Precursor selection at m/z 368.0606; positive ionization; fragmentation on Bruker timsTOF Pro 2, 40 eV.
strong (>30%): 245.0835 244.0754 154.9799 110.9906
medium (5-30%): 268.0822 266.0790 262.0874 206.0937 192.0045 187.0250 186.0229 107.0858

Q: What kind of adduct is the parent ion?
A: [M+Na]+
Q: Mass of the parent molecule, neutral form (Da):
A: 345.0705
Q: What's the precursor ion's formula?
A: C14H19NNaO5S2+
Q: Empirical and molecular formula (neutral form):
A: C14H19NO5S2
Q: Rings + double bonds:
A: 6
Q: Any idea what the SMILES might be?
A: CN(C(=O)c1ccc(C(=O)O)s1)C1CCCCC1S(C)(=O)=O
